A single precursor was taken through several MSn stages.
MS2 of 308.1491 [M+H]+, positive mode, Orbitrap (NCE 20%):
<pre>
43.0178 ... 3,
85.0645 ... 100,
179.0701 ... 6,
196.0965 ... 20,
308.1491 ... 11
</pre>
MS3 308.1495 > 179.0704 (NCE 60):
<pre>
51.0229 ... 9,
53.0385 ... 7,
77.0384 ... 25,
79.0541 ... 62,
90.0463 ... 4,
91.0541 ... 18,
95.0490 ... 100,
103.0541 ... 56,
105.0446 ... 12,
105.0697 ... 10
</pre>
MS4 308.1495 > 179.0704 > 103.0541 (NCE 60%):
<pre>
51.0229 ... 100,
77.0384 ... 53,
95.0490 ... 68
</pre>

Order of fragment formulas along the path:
C16H22NO5+ -(C6H11NO2)-> C10H11O3+ -(C2H4O3)-> C8H7+
Assigned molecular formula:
C16H21NO5
Proper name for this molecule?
3-methoxy-4-{2-[(2-methyloxolan-2-yl)formamido]ethyl}benzoic acid
Write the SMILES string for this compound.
COc1cc(C(=O)O)ccc1CCNC(=O)C1(C)CCCO1
